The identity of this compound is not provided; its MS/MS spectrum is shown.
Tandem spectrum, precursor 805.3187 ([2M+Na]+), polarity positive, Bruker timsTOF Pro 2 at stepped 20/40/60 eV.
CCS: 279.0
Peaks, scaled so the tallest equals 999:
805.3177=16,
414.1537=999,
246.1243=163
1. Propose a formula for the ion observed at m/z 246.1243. C13H16N3O2+
2. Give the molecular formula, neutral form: C21H21N5O3
3. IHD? 14
4. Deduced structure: NC(=O)c1ccc(C(=O)N2CCCCCC2c2noc(-c3ccccc3)n2)nc1
